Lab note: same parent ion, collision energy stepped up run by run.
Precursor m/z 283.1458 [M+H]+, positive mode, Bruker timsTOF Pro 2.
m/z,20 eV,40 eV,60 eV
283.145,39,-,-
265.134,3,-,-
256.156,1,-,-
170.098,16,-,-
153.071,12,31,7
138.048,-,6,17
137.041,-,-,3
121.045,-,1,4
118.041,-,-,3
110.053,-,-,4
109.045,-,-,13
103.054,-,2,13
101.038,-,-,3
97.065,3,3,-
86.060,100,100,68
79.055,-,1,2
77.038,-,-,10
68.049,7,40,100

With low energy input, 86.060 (C4H8NO+) is the prominent product ion; with high energy input, 68.049 (C4H6N+) is.
fragments	170.098 C9H13FNO+; 153.071 C9H10FO+; 138.048 C8H7FO+; 109.045 C7H6F+; 103.054 C8H7+; 86.060 C4H8NO+; 68.049 C4H6N+
formula	C14H19FN2O3
smiles	COc1ccc(CCNC(=O)C2CC(O)CN2)cc1F
